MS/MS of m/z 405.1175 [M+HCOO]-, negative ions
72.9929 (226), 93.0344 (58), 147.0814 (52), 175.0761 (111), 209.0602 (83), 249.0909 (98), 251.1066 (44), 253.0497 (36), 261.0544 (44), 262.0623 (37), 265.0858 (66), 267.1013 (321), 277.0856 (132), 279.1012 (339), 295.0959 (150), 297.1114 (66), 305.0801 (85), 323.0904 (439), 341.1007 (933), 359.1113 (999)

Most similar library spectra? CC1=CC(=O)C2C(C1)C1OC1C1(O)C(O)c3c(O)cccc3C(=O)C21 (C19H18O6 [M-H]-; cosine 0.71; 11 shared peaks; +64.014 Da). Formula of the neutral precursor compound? C19H20O7. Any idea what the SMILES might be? CC1CC(=O)C2C(O)(C1)CC(O)C13OC21C(=O)c1cccc(O)c1C3O. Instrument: Orbitrap ID-X, MSn scans merged into one pseudo-MS2. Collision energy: stepped or merged NCE 15/20/40/60.
